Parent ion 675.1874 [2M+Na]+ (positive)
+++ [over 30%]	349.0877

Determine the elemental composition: C17H12F2N4O. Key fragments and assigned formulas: 349.0877 C17H12F2N4NaO+. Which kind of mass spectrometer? Bruker timsTOF Pro 2. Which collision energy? 20 eV. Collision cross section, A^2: 232.8.
